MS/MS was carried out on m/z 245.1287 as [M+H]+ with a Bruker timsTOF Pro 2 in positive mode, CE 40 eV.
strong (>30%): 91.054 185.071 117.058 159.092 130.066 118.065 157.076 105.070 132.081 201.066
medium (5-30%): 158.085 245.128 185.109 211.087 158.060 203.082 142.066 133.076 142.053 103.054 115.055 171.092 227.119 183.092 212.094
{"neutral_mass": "244.1212", "formula": "C14H16N2O2", "precursor_ion": "C14H17N2O2+", "fragments": "185.071 C11H9N2O+, 159.092 C10H11N2+, 91.054 C7H7+", "smiles": "Cc1ccccc1-n1ncc(C(=O)O)c1C(C)C"}
